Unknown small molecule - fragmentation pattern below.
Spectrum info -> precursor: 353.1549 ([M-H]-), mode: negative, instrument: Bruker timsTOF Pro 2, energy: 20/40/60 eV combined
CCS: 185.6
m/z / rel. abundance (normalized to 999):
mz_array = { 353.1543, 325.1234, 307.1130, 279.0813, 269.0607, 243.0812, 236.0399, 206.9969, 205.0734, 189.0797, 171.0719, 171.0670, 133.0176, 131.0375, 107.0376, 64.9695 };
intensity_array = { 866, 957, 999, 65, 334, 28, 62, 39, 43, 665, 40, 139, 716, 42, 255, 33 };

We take [M-H]-, so the intact neutral weighs 353.1549 + 1.0073 = 354.1622 Da.
Of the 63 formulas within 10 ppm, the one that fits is C17H26N2O4S (+2.4 ppm, RDBE 6).
My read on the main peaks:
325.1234 C15H21N2O4S-, loss of ethylene (C2H4)
307.1130 C15H19N2O3S-, loss of ethanol (C2H6O)
279.0813 C13H15N2O3S-, loss of C4H10O
269.0607 C11H13N2O4S-, loss of C6H12
236.0399 C11H10NO3S-, loss of C6H15NO
189.0797 C11H11NO2-, loss of C6H14NO2S
64.9695 HO2S-, loss of C17H24N2O2
Annotation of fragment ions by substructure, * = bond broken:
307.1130 *c1ccc(S(=O)(=O)N(CC)CC)cc1NC(=O)C1CCC1
236.0399 *c1ccc(S(*)(=O)=O)cc1NC(=O)C1CCC1
189.0797 *Oc1ccc(*)cc1NC(=O)C1CCC1
Identified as CCOc1ccc(S(=O)(=O)N(CC)CC)cc1NC(=O)C1CCC1 (molecular formula C17H26N2O4S).
